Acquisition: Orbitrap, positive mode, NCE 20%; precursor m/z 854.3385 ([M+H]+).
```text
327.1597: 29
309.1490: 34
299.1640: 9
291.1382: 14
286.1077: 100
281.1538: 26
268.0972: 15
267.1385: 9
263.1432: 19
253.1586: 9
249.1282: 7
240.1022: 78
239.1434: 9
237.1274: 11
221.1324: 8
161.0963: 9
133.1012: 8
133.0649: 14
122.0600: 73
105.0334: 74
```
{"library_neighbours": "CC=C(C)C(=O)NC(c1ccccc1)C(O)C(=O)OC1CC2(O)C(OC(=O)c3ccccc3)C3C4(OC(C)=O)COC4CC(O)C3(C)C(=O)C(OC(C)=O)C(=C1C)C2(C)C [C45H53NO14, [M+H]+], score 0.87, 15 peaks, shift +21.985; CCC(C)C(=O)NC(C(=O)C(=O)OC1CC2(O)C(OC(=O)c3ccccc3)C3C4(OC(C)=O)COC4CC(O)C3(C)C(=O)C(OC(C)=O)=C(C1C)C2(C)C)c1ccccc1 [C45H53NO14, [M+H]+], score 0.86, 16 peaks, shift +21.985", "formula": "C47H51NO14", "fragments": "286.1077 C16H16NO4+; 268.0972 C16H14NO3+; 240.1022 C15H14NO2+; 122.0600 C7H8NO+; 105.0334 C7H5O+", "class": "Prenol lipids / Diterpenoids", "groups": "ester; amide; ketone; alcohol; benzene ring", "smiles": "CC(=O)OC1C(=O)C2(C)C(O)CC3OCC3(OC(C)=O)C2C(OC(=O)c2ccccc2)C2(O)CC(OC(=O)C(O)C(NC(=O)c3ccccc3)c3ccccc3)C(C)=C1C2(C)C", "main_family": "Taxaceae"}
